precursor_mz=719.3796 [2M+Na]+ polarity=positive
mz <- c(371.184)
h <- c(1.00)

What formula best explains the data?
C21H24N4O
Note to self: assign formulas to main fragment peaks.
371.184 C21H24N4NaO+
MS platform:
Bruker timsTOF Pro 2
Collision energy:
20 eV
CCS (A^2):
268.7
